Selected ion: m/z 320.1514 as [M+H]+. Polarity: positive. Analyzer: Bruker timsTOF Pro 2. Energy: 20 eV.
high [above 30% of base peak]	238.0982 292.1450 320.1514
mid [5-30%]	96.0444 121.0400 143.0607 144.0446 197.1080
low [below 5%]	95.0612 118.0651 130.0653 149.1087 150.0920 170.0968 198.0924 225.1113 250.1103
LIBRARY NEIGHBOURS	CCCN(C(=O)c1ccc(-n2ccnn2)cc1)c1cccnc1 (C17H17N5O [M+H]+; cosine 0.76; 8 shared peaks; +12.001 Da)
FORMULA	C18H17N5O
PRECURSOR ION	C18H18N5O+
SMILES	O=C(c1ccc(-n2ccnn2)cc1)N(CC1CC1)c1cccnc1
